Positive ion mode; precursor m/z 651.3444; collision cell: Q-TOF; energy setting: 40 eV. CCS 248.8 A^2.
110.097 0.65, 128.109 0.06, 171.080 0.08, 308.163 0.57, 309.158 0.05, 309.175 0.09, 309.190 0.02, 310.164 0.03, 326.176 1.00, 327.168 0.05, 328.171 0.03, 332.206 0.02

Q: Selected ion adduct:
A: [2M+H]+
Q: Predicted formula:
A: C20H23NO3
Q: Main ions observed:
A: 326.176 C20H24NO3+; 308.163 C20H22NO2+; 171.080 C12H11O+; 128.109 C7H14NO+; 110.097 C7H12N+
Q: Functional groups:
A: amide, alcohol, methoxy, benzene ring, pyrrolidine
Q: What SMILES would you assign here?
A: O(C)c1ccc2cccc(CC(=O)N3CCC(O)(C4CC4)C3)c2c1
